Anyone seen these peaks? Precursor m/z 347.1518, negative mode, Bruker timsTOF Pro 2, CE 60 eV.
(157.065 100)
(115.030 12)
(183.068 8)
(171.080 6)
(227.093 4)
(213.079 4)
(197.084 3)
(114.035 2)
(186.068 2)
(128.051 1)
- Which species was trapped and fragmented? [M-H]-
- Possible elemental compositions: C20H20N4O2 (+1.3 ppm), C12H21F5N4O2 (+1.8 ppm), C20H28OS2 (+2.6 ppm), C15H26FN2O4P (-6.7 ppm); 61 CHNOPSFCl formulas within 10 ppm
- From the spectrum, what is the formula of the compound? C20H20N4O2
- Unsaturation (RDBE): 13
- In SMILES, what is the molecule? Cc1nnc(-c2ccc(C(=O)N3CCOCC3c3ccccc3)cc2)[nH]1
